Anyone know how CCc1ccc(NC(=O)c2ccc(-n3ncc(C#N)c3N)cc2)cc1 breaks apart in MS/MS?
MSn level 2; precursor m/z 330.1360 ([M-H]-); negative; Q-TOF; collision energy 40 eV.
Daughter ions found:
No. mz RA
1 64.0074 4
2 90.0105 100
3 116.0384 4
4 117.0461 16
5 155.0471 2
6 156.0563 8
7 182.0594 5
8 183.0678 13
9 264.1138 10
10 330.1346 2
CCS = 188.5
